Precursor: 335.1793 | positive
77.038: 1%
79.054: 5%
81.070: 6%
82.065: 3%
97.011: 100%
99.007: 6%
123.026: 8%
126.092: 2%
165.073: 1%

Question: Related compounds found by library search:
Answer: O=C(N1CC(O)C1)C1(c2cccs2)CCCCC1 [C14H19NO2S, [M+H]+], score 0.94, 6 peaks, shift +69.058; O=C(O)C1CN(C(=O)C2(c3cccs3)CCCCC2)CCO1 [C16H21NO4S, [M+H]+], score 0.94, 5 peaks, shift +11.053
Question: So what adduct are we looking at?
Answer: [M+H]+
Question: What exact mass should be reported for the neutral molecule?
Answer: 334.1715
Question: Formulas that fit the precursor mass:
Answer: C18H26N2O2S (+1.6 ppm), C15H24F6O (-3.3 ppm), C8H21F3N8O3 (+9.4 ppm); 40 CHNOPSFCl formulas within 10 ppm
Question: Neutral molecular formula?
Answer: C18H26N2O2S
Question: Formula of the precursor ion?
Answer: C18H27N2O2S+
Question: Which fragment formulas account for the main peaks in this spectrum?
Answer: 123.026 C7H7S+; 97.011 C5H5S+; 82.065 C5H8N+; 81.070 C6H9+; 79.054 C6H7+
Question: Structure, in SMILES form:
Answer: NC(=O)CC1CCN(C(=O)C2(c3cccs3)CCCCC2)CC1
Question: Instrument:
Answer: Bruker timsTOF Pro 2
Question: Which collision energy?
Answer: 60 eV
Question: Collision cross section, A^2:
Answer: 176.0
